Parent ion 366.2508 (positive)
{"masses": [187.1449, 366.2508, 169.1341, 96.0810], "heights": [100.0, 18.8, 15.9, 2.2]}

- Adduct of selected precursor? [M+H]+
- Formula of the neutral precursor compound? C18H31N5O3
- Formula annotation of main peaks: 187.1449 C9H19N2O2+, 169.1341 C9H17N2O+
- Annotation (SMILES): Cc1nn(C)c(C)c1CCNC(=O)N1CCCC(O)(CC(=O)N(C)C)C1
- Record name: 3-[(dimethylcarbamoyl)methyl]-3-hydroxy-N-[2-(1,3,5-trimethyl-1H-pyrazol-4-yl)ethyl]piperidine-1-carboxamide
- Which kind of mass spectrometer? Bruker timsTOF Pro 2
- Energy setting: 20 eV
- Collision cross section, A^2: 178.8
